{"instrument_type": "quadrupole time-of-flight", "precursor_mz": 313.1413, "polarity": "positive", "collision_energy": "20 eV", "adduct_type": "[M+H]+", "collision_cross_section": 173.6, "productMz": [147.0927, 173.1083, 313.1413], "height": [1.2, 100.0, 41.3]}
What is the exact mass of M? 312.1335
Which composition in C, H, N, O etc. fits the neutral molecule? C15H16N6O2
Substructures: nitro, benzene ring, imidazole, pyrimidine
Structure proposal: CCn1c(C(C)Nc2ncc([N+](=O)[O-])cn2)nc2ccccc21
